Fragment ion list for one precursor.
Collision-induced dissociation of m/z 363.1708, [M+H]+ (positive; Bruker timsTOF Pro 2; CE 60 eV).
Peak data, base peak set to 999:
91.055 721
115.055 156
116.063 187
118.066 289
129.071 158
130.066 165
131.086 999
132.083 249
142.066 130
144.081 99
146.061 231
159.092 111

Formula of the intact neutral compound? C22H22N2O3
Which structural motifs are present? carboxylic acid, amide, benzene ring, indole
What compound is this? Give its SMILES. c1ccc2c(c1)CC(C(=O)NC(Cc1c[nH]c3ccccc13)C(=O)O)CC2
